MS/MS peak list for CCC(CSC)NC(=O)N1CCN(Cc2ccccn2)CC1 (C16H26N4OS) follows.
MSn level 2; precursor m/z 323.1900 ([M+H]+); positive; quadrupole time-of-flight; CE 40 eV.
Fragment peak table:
m/z 92.050/21,99.092/29,118.066/6,121.076/7,135.092/40,176.119/9,178.135/100,204.114/8
CCS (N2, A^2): 174.7
